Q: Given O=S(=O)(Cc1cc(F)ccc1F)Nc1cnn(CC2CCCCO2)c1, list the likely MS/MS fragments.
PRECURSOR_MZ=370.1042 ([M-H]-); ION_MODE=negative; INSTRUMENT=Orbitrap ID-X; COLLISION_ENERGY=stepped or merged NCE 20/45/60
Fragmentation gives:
# m/z (Th)  Intensity (%)
61.9700  12
61.9878  3
63.9619  100
79.9567  9
113.0203  10
176.0621  17
243.0674  10
302.1300  18
370.1033  84
